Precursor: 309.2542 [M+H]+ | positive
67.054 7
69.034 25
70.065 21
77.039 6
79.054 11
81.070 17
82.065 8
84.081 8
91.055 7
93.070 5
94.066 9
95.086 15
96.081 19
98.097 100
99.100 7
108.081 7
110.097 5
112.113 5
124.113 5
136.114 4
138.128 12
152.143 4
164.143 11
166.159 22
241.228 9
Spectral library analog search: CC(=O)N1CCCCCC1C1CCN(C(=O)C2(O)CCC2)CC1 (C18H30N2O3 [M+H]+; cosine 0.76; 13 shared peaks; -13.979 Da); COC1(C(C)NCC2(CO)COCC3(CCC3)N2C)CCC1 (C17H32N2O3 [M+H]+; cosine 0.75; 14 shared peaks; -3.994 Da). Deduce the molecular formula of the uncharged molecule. C18H32N2O2. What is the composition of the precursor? C18H33N2O2+. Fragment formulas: 166.159 C11H20N+; 98.097 C6H12N+; 69.034 C4H5O+. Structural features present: amide, alcohol, tertiary amine, piperidine. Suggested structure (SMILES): O=C(C1CC1)N1CCCCCC1C1CCN(CCCO)CC1. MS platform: Bruker timsTOF Pro 2. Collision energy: 60 eV. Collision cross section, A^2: 172.7.
